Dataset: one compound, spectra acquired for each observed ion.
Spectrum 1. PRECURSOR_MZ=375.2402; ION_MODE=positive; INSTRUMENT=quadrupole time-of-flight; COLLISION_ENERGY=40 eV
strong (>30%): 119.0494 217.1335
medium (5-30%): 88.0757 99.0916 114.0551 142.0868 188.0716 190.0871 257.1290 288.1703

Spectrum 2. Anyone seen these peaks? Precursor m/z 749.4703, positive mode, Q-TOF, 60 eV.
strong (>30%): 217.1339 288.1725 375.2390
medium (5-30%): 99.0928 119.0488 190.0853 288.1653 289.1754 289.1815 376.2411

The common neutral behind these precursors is 374.2329 from 375.2402 as [M+H]+; 374.2315 from 749.4703 as [2M+H]+.
Based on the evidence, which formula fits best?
C20H30N4O3
Which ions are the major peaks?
from the [2M+H]+ precursor, 375.2390 C20H31N4O3+; 288.1725 C16H22N3O2+; 217.1339 C13H17N2O+; 190.0853 C11H12NO2+; 119.0488 C8H7O+
What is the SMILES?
CN1CCN(Cc2ccc(C(=O)NCCC(=O)N3CCOCC3)cc2)CC1
